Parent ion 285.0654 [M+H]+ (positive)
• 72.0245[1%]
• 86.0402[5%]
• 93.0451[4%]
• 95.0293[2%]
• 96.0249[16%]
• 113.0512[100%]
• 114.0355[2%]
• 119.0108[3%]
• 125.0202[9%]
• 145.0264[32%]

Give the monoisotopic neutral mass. 284.0573. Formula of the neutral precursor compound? C13H8F4N2O. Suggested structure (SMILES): O=C(Cc1cc(F)c(F)cc1F)Nc1ccncc1F. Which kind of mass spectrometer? Bruker timsTOF Pro 2. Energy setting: 60 eV. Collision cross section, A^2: 161.0.
